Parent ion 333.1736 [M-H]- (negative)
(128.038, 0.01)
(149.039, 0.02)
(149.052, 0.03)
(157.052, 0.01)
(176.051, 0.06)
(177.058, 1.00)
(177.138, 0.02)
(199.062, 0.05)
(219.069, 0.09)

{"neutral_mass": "334.1805", "candidate_formulas": "C8H25F2N8O2P (+0.8 ppm), C17H23FN4O2 (+1.1 ppm), C16H30O5S (-1.6 ppm), C13H19FN10 (+9.1 ppm); 31 CHNOPSFCl formulas within 10 ppm", "formula": "C17H23FN4O2", "fragments": "219.069 C10H8FN4O-; 199.062 C10H7N4O-; 177.058 C8H6FN4-", "smiles": "CCCC(O)(CCC)CC(=O)Nc1ccc(-c2nc[nH]n2)cc1F", "instrument": "Bruker timsTOF Pro 2", "collision_energy": "40 eV", "ccs": "186.8"}
